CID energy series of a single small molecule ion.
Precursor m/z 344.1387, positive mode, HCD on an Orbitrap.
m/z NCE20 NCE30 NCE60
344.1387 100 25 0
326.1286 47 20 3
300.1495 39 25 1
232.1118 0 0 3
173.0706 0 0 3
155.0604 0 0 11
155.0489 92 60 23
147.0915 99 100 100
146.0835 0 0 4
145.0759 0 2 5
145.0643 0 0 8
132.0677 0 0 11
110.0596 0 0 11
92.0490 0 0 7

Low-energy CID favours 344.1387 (C21H18N3O2+), whereas high-energy CID favours 147.0915 (C9H11N2+).
ADDUCT	[M+H]+
FORMULA	C21H17N3O2
SMILES	Cc1nc2cccc(C)n2c(=O)c1NC(=O)c1ccc2ccccc2c1
